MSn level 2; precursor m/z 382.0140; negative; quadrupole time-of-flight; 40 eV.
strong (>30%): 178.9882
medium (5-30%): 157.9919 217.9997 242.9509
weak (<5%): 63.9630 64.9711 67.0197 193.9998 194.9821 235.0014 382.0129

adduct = [M-H]-
formula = C14H13ClF3NO4S
smiles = c1cc(Cl)cc(C(F)(F)F)c1S(=O)(=O)NC(COC)c1ccco1
